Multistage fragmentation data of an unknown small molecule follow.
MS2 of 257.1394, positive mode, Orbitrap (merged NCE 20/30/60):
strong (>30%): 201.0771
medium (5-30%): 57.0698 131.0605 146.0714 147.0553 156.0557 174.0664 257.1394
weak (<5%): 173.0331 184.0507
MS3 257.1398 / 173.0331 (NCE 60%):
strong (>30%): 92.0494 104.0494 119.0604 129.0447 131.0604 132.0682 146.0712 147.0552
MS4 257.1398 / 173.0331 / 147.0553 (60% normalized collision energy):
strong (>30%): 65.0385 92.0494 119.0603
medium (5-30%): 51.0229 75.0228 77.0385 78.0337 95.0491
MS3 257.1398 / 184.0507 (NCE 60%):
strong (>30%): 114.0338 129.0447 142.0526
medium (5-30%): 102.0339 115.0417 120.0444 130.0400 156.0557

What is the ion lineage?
C14H17N4O+, minus C4H11N gives C10H6N3O+
{"adduct": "[M+H]+", "formula": "C14H16N4O", "smiles": "CC(C)(C)n1cc(-c2cccc3[nH]c(=O)[nH]c23)cn1"}
